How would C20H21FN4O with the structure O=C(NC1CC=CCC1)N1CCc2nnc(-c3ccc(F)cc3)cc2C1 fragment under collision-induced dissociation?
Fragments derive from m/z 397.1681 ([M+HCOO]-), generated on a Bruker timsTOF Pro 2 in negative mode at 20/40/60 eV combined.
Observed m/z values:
pico m/z 198.0710, int. 2; pico m/z 201.0828, int. 11; pico m/z 228.0948, int. 54; pico m/z 351.1627, int. 100
